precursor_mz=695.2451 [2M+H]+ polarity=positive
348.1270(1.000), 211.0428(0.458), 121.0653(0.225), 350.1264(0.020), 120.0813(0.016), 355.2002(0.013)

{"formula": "C18H21NO4S", "fragments": "348.1270 C18H22NO4S+; 211.0428 C10H11O3S+; 121.0653 C8H9O+", "smiles": "c1(C)cc(S(C)(=O)=O)cc(C(=O)N2CCCc3occc3C2)c1C", "instrument": "Bruker timsTOF Pro 2", "collision_energy": "40 eV", "ccs": "241.8"}
